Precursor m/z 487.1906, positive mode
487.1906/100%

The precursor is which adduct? [M+H]+
Neutral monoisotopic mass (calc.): 486.1838
Formulas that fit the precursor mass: C26H26N6O2S (-1.0 ppm), C19H29F3N2O9 (+1.7 ppm), C18H30F3N4O6P (-4.5 ppm); 165 CHNOPSFCl formulas within 5 ppm
Which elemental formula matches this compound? C26H26N6O2S
Instrument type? Orbitrap ID-X
CE: 20% (normalized)
